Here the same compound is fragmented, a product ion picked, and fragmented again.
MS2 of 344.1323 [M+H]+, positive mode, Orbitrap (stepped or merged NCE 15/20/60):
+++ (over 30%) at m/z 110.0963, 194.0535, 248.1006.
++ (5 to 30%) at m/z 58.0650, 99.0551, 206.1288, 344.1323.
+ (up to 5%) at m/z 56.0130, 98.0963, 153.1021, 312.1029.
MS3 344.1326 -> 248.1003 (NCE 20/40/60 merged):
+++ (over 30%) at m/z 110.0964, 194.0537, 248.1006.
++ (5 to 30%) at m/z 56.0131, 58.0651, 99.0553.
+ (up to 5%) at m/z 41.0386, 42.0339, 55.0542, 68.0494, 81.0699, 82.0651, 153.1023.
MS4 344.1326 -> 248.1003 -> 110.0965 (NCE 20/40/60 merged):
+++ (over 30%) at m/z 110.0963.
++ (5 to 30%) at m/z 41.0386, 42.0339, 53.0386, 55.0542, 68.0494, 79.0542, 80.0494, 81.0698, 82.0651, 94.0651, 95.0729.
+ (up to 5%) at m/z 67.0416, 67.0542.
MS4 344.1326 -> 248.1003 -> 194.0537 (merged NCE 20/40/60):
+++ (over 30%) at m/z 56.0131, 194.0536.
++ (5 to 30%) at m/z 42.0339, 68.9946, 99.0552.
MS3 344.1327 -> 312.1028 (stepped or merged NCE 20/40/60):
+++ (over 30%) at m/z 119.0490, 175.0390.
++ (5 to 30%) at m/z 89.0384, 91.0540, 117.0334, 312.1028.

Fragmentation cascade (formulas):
C14H17F3N5O2+ -(C4H4N2O)-> C10H13F3N3O+ -(C3HF3N2O)-> C7H12N+
C14H17F3N5O2+ -(C4H4N2O)-> C10H13F3N3O+ -(C4H6)-> C6H7F3N3O+
Formula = C14H16F3N5O2
Smiles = FC(F)(F)c1nnc(CN2CCCC(COc3ncccn3)C2)o1
